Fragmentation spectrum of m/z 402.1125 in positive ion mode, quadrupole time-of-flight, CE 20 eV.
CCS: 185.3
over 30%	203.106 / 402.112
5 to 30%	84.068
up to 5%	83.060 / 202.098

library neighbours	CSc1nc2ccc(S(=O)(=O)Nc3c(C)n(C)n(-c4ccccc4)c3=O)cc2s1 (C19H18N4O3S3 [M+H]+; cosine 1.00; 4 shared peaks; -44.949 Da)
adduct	[M+H]+
candidate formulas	C19H19N3O5S (+1.7 ppm), C20H20FN3OS2 (+5.1 ppm), C25H12FN5 (-6.1 ppm), C12H19F4N7S2 (-6.8 ppm); 173 CHNOPSFCl formulas within 10 ppm
formula	C19H19N3O5S
smiles	COC(=O)c1cccc(S(=O)(=O)Nc2c(C)n(C)n(-c3ccccc3)c2=O)c1
